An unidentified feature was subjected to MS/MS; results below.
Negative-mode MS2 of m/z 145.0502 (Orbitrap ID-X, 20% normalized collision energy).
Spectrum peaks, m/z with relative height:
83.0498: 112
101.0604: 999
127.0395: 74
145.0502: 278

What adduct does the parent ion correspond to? [M-H]-. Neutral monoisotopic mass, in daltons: 146.0579. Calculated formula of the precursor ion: C6H9O4-. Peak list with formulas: 127.0395 C6H7O3-; 101.0604 C5H9O2-; 83.0498 C5H7O-. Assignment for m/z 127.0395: C6H7O3-. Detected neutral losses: H2O (water) to 127.0395, CO2 (carbon dioxide) to 101.0604. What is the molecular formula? C6H10O4. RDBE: 2. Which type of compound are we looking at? Fatty Acyls / Fatty acids and conjugates. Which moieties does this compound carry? carboxylic acid. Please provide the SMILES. CC(CCC(=O)O)C(=O)O. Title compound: 2-METHYLGLUTARIC ACID.
